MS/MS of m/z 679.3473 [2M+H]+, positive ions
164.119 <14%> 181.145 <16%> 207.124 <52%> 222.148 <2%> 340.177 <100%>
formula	C18H21N5O2
fragments	340.177 C18H22N5O2+; 207.124 C10H15N4O+; 181.145 C9H17N4+
smiles	CC(C)c1nnc2n1CC(NC(=O)Cc1noc3ccccc13)CC2
instrument	Bruker timsTOF Pro 2
collision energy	60 eV
ccs	241.3
